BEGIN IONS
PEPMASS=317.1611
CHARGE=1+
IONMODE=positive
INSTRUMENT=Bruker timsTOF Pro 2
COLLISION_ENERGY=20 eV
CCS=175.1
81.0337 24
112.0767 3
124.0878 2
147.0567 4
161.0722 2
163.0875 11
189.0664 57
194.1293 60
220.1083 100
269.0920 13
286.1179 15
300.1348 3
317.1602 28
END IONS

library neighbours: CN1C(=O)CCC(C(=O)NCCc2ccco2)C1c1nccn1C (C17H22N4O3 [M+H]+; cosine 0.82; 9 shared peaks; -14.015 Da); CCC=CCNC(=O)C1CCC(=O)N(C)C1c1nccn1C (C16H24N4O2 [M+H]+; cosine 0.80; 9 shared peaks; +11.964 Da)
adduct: [M+H]+
neutral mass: 316.1535
candidate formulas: C16H20N4O3 (+0.9 ppm), C16H28O2S2 (+2.4 ppm), C13H24ClF3N2O (+2.8 ppm), C16H23ClF2N2 (+6.5 ppm); 37 CHNOPSFCl formulas within 10 ppm
formula: C16H20N4O3
fragments: 286.1179 C15H16N3O3+, 220.1083 C11H14N3O2+, 194.1293 C10H16N3O+, 189.0664 C10H9N2O2+, 81.0337 C5H5O+
rdbe: 9
groups: amide, lactam, furan, pyrazole
smiles: CN1C(=O)CCC(C(=O)NCc2ccco2)C1c1ccnn1C
name: (2S,3S)-N-[(furan-2-yl)methyl]-1-methyl-2-(1-methyl-1H-pyrazol-5-yl)-6-oxopiperidine-3-carboxamide
